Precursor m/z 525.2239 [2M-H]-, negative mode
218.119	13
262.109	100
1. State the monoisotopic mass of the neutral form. 263.1158
2. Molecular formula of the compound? C14H17NO4
3. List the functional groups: carboxylic acid, amide, furan
4. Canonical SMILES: O=C(CC1CC=CCC1)NCc1ccc(C(=O)O)o1
5. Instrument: Bruker timsTOF Pro 2
6. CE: 20 eV
7. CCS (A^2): 226.4
